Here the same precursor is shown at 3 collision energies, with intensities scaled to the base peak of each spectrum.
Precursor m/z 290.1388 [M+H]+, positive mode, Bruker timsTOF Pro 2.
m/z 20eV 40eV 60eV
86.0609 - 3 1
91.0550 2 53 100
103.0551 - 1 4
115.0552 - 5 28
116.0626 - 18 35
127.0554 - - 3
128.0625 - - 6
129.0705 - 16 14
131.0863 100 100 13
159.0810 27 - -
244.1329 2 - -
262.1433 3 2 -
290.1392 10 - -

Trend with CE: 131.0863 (C10H11+) dominant early, 91.0550 (C7H7+) dominant late.
What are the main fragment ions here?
159.0810 C11H11O+; 131.0863 C10H11+; 129.0705 C10H9+; 116.0626 C9H8+; 115.0552 C9H7+; 91.0550 C7H7+
Anyone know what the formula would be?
C16H19NO4
Which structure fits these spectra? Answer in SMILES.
Cc1ccccc1C1(C(=O)N2CCOC(C(=O)O)C2)CC1
